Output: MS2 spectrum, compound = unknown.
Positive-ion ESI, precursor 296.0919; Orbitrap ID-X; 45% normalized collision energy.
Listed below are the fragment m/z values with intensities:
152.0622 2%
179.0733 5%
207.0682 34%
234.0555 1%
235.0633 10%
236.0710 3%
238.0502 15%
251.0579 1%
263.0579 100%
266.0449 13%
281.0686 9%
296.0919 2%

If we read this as [M+H]+, the neutral should be 296.0919 - 1.0073 = 295.0846 Da.
The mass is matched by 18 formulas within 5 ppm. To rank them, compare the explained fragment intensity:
C8H15FN5O4P +0.2 ppm, 100%
C17H13NO4 +0.6 ppm, 100%
C9H14F5NO4 +1.1 ppm, 96%
C9H15ClFN5O3 -0.4 ppm, 79%
Equal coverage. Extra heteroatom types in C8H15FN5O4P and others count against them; C17H13NO4 stands (+0.6 ppm, RDBE 12).
Which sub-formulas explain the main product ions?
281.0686 C16H11NO4+, loss of a methyl radical (CH3)
266.0449 C15H8NO4+, loss of C2H6
263.0579 C16H9NO3+, loss of CH5O
238.0502 C14H8NO3+, loss of C3H6O
235.0633 C15H9NO2+, loss of C2H5O2
207.0682 C14H9NO+, loss of C3H5O3
Each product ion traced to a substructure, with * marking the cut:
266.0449 *Oc1c(O*)c(O)c2c3c(cc4ccccc42)NC(=O)c13
235.0633 *c1c(*)c(O)c2c3c(cc4ccccc42)NC(=O)c13
Compound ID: Piperolactam D; molecular formula C17H13NO4; SMILES c1(OC)c(OC)c2c3c(cc4ccccc4c3c1O)NC2=O
Origin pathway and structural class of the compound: Alkaloids; Tyrosine alkaloids; Aporphine alkaloids
What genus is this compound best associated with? Piper
